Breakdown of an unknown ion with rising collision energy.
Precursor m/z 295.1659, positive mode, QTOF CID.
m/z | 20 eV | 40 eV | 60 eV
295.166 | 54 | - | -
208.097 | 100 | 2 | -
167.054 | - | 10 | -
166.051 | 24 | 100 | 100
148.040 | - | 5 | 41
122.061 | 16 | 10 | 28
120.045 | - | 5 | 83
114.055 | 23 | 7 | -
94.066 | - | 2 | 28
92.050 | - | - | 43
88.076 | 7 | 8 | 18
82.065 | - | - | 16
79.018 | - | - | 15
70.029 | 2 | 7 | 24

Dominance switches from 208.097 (C11H14NO3+) to 166.051 (C8H8NO3+) across the collision energy range.
Adduct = [M+H]+
Fragments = 208.097 C11H14NO3+, 166.051 C8H8NO3+, 148.040 C8H6NO2+, 122.061 C7H8NO+, 120.045 C7H6NO+, 114.055 C5H8NO2+, 94.066 C6H8N+, 92.050 C6H6N+
Formula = C15H22N2O4
Smiles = Cc1[nH]c(C(=O)N2CCOCC2)c(C)c1C(=O)OC(C)C
